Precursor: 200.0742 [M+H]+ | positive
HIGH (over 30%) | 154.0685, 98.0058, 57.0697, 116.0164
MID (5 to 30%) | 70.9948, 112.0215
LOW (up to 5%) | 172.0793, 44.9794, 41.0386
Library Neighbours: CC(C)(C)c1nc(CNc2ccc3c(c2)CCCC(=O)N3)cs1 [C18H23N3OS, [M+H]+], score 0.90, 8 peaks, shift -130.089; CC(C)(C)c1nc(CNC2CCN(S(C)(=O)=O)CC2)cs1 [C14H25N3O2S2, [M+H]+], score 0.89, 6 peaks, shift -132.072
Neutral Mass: 199.0667
Formula: C9H13NO2S
Groups: carboxylic acid, thiazole
Smiles: CC(C)(C)c1nc(CC(=O)O)cs1
Name: 2-(2-tert-butyl-1,3-thiazol-4-yl)acetic acid
Instrument: Orbitrap ID-X
Collision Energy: NCE 45
